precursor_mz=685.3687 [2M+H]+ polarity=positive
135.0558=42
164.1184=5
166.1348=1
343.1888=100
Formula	C17H22N6O2
Fragments	343.1888 C17H23N6O2+; 164.1184 C9H14N3+; 135.0558 C7H7N2O+
Groups	amide, lactam, pyridine, pyrazole
Smiles	CCn1nccc1N1CCCC(NC(=O)c2ccc(NC)nc2)C1=O
Instrument	Bruker timsTOF Pro 2
Collision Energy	20/40/60 eV combined
Ccs	257.9
